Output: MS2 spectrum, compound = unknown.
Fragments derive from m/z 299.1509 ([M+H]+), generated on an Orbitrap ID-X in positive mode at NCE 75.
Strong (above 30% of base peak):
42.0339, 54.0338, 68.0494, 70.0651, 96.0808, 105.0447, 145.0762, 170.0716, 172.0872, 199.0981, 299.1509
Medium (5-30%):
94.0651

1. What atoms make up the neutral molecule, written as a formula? C16H18N4O2
2. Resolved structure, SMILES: Cc1cc(N2CC3COCC(C2)O3)nc(-c2cccnc2)n1
